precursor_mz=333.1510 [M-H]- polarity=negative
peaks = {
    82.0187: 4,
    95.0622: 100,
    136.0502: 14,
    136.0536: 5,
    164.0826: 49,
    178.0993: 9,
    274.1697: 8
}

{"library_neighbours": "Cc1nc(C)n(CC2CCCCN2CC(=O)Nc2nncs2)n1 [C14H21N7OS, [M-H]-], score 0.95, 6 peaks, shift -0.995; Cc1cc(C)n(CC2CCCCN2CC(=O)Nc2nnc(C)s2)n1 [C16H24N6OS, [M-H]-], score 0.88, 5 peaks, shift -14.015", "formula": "C15H22N6OS", "precursor_ion": "C15H21N6OS-", "fragments": "178.0993 C9H12N3O-, 95.0622 C5H7N2-", "smiles": "Cc1cc(C)n(CC2CCCCN2CC(=O)Nc2nncs2)n1", "instrument": "Bruker timsTOF Pro 2", "collision_energy": "60 eV", "ccs": "180.0"}
